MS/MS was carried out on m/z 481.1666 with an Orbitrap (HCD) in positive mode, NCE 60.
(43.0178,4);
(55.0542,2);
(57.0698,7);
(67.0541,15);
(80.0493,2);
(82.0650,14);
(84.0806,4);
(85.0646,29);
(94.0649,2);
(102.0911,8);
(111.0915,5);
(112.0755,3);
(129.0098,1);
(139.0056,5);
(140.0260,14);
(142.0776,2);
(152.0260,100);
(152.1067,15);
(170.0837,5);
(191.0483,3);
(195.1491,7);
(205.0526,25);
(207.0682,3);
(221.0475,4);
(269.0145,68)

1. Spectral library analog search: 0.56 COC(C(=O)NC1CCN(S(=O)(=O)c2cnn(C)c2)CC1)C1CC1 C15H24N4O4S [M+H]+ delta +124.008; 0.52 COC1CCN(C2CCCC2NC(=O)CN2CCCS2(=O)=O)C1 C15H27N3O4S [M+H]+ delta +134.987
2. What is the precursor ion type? [M+H]+
3. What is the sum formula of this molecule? C22H29ClN4O4S
4. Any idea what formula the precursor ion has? C22H30ClN4O4S+
5. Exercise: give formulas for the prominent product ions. 269.0145 C11H10ClN2O2S+, 205.0526 C11H10ClN2+, 152.1067 C9H14NO+, 85.0646 C5H9O+, 67.0541 C5H7+
6. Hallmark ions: 84.0806 = tetrahydropyridinium (piperidine type), 57.0698 = butyl cation
7. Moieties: amide; sulfonamide; benzene ring; piperidine; pyrazole; aryl chloride
8. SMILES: Cc1nn(-c2ccc(Cl)cc2)c(C)c1S(=O)(=O)N1CCC(C(=O)NCC2CCCO2)CC1
9. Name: 1-{[1-(4-CHLOROPHENYL)-3,5-DIMETHYL-1H-PYRAZOL-4-YL]SULFONYL}-N-[(OXOLAN-2-YL)METHYL]PIPERIDINE-4-CARBOXAMIDE
